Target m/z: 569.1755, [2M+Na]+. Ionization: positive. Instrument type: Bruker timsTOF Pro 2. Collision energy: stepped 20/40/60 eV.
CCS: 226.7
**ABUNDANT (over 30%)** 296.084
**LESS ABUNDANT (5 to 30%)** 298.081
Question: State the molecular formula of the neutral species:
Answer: C14H15N3OS
Question: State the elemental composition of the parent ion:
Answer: C28H30N6NaO2S2+
